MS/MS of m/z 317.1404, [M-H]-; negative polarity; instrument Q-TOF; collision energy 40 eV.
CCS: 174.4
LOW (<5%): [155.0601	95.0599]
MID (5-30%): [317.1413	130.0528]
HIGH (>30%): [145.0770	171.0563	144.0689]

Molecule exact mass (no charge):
318.1481
Which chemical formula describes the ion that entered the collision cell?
C19H17N4O-
Note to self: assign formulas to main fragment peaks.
171.0563 C10H7N2O-, 145.0770 C9H9N2-, 144.0689 C9H8N2-, 130.0528 C8H6N2-
The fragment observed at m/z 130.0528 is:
C8H6N2-
Loss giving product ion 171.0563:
C9H10N2
Formula:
C19H18N4O
DBE:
13
Which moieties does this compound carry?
amide; benzene ring; pyridine; indole; imidazole
Structure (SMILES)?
Cc1cc2cc(NC(=O)Cc3cn4cccc(C)c4n3)ccc2[nH]1
